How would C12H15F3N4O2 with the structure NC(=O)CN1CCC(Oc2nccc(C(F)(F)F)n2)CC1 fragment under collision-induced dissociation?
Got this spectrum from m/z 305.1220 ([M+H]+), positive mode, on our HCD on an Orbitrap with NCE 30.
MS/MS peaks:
141.102 100 C7H13N2O+
96.080 88 C6H10N+
87.055 44 C3H7N2O+
84.080 12 C5H10N+
124.075 7 C7H10NO+
59.060 3 C2H7N2+
